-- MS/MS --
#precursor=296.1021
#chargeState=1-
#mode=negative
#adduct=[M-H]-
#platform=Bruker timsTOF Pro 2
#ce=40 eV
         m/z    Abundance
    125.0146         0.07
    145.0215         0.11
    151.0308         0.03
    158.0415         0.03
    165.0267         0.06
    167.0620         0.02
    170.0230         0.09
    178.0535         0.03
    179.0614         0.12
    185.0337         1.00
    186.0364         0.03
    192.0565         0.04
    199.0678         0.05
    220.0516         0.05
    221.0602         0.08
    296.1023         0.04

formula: C14H14F3N3O
smiles: CN1CC(Nc2cc(C#N)ccc2C(F)(F)F)CCC1=O
